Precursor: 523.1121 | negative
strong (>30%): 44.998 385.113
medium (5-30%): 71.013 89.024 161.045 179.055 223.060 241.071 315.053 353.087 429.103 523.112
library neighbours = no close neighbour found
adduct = [M+HCOO]-
candidate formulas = C19H26O12S (-1.3 ppm), C33H19O2P (+3.4 ppm), C16H18F4N8O3S (-4.1 ppm), C19H28FN2O5PS2 (-4.7 ppm); 216 CHNOPSFCl formulas within 5 ppm
formula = C19H26O12S
fragments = 385.113 C17H21O10-; 353.087 C16H17O9-; 315.053 C13H15O7S-; 241.071 C11H13O6-; 223.060 C11H11O5-; 179.055 C6H11O6-; 89.024 C3H5O3-; 44.998 CHO2-
class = Lipids and lipid-like molecules > Prenol lipids
np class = Terpenoids > Monoterpenoids > Iridoids monoterpenoids
smiles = COC(=O)C1=COC(OC2OC(CO)C(O)C(O)C2O)C2C(COC(=O)SC)=CC(O)C12
name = Paederosidic acid methyl ester
instrument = Orbitrap ID-X
collision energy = NCE 20%
